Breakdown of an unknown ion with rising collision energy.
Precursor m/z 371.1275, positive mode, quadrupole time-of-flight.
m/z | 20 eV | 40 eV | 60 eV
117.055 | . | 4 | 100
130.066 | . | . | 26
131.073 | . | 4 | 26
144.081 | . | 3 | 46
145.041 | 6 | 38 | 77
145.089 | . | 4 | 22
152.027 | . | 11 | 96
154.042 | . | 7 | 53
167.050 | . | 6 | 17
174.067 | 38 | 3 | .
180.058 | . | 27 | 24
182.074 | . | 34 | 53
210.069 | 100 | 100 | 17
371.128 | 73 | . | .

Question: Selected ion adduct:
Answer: [M+H]+
Question: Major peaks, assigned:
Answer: 210.069 C11H13ClNO+; 182.074 C10H13ClN+; 180.058 C10H11ClN+; 174.067 C9H8N3O+; 154.042 C8H9ClN+; 152.027 C8H7ClN+; 145.089 C10H11N+; 145.041 C8H5N2O+
Question: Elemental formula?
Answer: C19H19ClN4O2
Question: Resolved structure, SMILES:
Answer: O=C(NCc1cc(Cl)ccc1N1CCOCC1)c1cn2ccccc2n1
